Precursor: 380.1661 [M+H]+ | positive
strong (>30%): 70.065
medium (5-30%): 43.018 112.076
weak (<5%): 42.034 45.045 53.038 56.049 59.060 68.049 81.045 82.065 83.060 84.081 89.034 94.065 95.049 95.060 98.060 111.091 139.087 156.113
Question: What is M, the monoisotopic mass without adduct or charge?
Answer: 379.1591
Question: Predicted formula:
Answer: C14H25N3O9
Question: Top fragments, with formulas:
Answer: 112.076 C6H10NO+; 70.065 C4H8N+; 59.060 C2H7N2+; 53.038 C4H5+; 43.018 C2H3O+
Question: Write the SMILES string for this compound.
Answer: CC1OC(OC2C(O)C(O)C(O)C(O)C2O)C(N)CC1N=C(N)C(=O)O
Question: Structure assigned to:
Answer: Kasuminl
Question: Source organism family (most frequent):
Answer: Streptomycetaceae
Question: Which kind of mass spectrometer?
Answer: Orbitrap ID-X
Question: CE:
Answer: NCE 60
